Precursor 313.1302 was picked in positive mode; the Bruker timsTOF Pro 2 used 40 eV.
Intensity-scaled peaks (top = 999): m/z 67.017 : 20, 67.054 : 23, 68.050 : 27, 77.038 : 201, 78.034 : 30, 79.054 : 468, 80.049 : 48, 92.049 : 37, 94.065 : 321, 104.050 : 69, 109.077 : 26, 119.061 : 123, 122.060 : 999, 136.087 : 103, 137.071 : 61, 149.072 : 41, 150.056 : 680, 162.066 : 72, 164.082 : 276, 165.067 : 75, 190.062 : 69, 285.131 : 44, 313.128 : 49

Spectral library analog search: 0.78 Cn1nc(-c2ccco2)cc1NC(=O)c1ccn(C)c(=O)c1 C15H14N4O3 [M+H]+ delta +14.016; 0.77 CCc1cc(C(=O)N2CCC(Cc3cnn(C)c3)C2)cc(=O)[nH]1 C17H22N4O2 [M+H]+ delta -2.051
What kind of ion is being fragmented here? [M+H]+
State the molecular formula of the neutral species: C16H16N4O3
What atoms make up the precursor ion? C16H17N4O3+
What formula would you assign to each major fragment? 150.056 C8H8NO2+; 122.060 C7H8NO+; 94.065 C6H8N+
DBE: 11
Functional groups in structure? amide, pyridine, furan, pyrazole
Top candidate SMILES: CCc1cc(C(=O)Nc2cc(-c3ccco3)nn2C)cc(=O)[nH]1
Name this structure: 6-ethyl-N-[3-(furan-2-yl)-1-methyl-1H-pyrazol-5-yl]-2-oxo-1,2-dihydropyridine-4-carboxamide
